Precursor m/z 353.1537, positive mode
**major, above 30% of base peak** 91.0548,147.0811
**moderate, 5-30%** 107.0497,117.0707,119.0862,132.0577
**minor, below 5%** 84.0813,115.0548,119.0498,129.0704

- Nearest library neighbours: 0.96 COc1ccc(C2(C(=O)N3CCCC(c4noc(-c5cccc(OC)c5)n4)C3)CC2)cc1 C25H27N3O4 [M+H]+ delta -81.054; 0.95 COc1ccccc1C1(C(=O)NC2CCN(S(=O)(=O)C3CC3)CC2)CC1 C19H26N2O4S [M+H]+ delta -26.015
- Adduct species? [M+H]+
- MolecularFormula: C17H24N2O4S
- Interpreted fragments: 147.0811 C10H11O+, 132.0577 C9H8O+, 129.0704 C10H9+, 119.0862 C9H11+, 117.0707 C9H9+, 115.0548 C9H7+, 107.0497 C7H7O+, 91.0548 C7H7+
- Translate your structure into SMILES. COc1ccccc1C1(C(=O)NC2CCN(S(C)(=O)=O)CC2)CC1
- MS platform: Bruker timsTOF Pro 2
- Collision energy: 40 eV
- Collision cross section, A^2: 178.3
